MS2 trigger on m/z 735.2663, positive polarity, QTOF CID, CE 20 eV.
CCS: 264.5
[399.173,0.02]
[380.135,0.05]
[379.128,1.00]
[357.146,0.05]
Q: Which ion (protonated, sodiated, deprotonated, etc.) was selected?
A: [2M+Na]+
Q: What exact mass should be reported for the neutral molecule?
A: 356.1372
Q: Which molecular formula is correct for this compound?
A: C19H20N2O5
Q: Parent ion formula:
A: C38H40N4NaO10+
